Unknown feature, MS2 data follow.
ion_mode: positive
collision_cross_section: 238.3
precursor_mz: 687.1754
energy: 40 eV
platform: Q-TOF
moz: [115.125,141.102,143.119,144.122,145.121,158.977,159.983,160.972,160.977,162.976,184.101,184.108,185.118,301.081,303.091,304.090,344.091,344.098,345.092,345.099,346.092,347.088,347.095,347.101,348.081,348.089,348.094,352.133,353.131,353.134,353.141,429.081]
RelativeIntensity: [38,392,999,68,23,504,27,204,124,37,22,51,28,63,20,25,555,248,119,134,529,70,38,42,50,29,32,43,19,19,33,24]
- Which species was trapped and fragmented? [2M+H]+
- Anyone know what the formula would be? C15H19Cl2N3O2
- Identify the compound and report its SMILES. CC(C)N1CCN(C(=O)NCc2ccc(Cl)c(Cl)c2)CC1=O
